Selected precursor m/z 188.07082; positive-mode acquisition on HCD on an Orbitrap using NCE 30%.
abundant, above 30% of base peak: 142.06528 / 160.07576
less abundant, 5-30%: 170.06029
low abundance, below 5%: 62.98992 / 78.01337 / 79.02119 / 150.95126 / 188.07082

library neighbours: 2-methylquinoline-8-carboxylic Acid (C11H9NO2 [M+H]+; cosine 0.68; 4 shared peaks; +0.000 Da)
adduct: [M+H]+
formula: C11H9NO2
fragments: 170.06029 C11H8NO+, 160.07576 C10H10NO+, 142.06528 C10H8N+
groups: carboxylic acid, benzene ring, pyridine
name: Quinolin-8-yl-acetic acid
smiles: O=C(O)Cc1cccc2cccnc12
